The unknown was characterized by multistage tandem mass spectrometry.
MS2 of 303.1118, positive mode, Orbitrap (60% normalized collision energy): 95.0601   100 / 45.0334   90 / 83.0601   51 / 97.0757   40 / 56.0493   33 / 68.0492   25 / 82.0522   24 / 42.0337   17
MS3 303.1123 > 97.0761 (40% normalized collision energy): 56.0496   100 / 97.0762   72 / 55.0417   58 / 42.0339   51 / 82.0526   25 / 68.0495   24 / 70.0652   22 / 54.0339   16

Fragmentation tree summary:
C11H19N4O4S+ -(C6H10N2O4S)-> C5H9N2+
1. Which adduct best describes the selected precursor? [M+H]+
2. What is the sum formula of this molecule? C11H18N4O4S
3. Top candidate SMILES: COCC(=O)N1CCN(S(=O)(=O)c2cn(C)cn2)CC1
